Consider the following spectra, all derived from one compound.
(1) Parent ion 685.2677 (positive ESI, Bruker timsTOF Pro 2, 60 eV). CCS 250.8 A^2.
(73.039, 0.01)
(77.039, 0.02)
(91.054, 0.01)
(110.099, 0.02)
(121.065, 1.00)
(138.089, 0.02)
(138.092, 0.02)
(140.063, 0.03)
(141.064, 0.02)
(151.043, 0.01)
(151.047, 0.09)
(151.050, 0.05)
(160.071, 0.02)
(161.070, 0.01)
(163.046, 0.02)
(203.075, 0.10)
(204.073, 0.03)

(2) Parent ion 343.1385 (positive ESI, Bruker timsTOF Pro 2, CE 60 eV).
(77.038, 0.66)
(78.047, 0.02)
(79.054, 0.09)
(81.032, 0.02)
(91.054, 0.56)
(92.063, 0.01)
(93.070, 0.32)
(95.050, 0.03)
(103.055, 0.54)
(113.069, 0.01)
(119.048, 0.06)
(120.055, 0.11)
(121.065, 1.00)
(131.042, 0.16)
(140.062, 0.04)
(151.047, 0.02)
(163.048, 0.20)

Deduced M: 342.1302 from 685.2677 as [2M+H]+; 342.1312 from 343.1385 as [M+H]+.
formula	C15H17F3N4O2
fragments	from the [2M+H]+ precursor, 151.050 C7H7N2O2+, 121.065 C8H9O+
smiles	N(C(=O)NCc1cn(C)nc1C(F)(F)F)C1CCCc2occc21
